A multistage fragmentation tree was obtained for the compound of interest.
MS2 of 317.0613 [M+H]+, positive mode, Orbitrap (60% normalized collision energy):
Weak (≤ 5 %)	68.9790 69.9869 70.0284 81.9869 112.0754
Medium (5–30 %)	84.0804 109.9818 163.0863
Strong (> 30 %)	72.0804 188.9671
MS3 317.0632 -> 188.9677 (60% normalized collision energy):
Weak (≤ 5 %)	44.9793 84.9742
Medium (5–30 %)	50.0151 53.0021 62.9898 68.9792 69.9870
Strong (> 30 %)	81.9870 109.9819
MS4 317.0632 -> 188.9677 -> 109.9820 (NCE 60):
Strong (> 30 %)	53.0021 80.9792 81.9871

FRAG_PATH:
C12H17N2O4S2+ -(C6H12N2O)-> C6H5O3S2+ -(CH3O2S)-> C5H2OS+
Formula: C12H16N2O4S2
Smiles: CS(=O)(=O)c1cc(C(=O)NCC(=O)N2CCCC2)cs1
Name: 5-methanesulfonyl-N-[2-oxo-2-(pyrrolidin-1-yl)ethyl]thiophene-3-carboxamide
